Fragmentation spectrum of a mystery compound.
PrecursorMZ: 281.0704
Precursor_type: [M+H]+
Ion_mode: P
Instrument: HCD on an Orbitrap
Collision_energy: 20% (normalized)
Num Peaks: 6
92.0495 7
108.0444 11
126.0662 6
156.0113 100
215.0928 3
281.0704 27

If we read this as [M+H]+, the neutral should be 281.0704 - 1.0073 = 280.0631 Da.
The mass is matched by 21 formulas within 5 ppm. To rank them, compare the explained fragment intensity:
C11H12N4O3S +0.4 ppm, 100%
C9H6F2N8O -0.5 ppm, 98%
C8H13FN4O4S -3.7 ppm, 98%
Given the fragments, C11H12N4O3S is the most plausible formula (+0.4 ppm; RDBE 8).
Taking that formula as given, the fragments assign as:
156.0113 C6H6NO2S+, loss of C5H7N3O
126.0662 C5H8N3O+, loss of C6H5NO2S
92.0495 C6H6N+, loss of C5H7N3O3S
The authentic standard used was Sulfalene, C11H12N4O3S, SMILES COc1nccnc1NS(=O)(=O)c1ccc(N)cc1.
Is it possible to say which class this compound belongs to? Benzenesulfonamides
